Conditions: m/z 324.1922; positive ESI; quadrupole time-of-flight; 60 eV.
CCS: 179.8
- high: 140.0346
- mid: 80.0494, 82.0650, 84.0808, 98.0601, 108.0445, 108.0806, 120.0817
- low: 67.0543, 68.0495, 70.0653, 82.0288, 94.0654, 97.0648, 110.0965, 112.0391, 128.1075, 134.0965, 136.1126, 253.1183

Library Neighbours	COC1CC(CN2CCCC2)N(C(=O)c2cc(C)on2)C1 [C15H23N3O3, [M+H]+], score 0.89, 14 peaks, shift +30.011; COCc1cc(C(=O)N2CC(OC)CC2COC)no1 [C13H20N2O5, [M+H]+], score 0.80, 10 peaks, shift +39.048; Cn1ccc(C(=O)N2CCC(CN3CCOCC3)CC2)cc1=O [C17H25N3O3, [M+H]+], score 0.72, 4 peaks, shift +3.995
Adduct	[M+H]+
Formula	C16H25N3O4
Smiles	COCc1cc(C(=O)N2CC(OC)CC2CN2CCCC2)no1
